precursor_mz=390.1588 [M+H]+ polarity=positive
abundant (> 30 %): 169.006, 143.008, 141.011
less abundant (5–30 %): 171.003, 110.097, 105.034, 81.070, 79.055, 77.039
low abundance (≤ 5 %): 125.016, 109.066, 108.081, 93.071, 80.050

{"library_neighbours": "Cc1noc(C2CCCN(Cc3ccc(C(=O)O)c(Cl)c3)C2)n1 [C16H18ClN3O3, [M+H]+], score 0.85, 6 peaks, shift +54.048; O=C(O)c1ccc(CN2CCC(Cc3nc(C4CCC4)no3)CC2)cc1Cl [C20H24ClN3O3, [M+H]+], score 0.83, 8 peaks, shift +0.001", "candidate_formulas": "C14H27F3N3O2PS (+0.4 ppm), C19H16FN9 (+0.7 ppm), C20H24ClN3O3 (+2.3 ppm), C14H22F2N7O2P (-6.5 ppm), C20H27Cl2F2N (+6.8 ppm); 104 CHNOPSFCl formulas within 10 ppm", "formula": "C20H24ClN3O3", "fragments": "169.006 C8H6ClO2+; 141.011 C7H6ClO+; 81.070 C6H9+; 79.055 C6H7+; 77.039 C6H5+", "smiles": "CC(C)c1noc(C23CCCC2CN(Cc2ccc(C(=O)O)c(Cl)c2)C3)n1", "instrument": "Bruker timsTOF Pro 2", "collision_energy": "60 eV", "ccs": "193.7"}
